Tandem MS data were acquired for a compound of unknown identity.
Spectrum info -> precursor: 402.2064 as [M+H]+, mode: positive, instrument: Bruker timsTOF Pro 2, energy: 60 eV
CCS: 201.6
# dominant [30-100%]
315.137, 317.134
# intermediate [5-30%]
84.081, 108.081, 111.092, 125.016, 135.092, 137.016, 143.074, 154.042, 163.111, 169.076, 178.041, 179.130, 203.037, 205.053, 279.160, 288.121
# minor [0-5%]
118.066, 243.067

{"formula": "C21H28ClN5O", "smiles": "Clc1cccc(C(CNc2cc(N3CCCCC3)ncn2)N2CCOCC2)c1"}
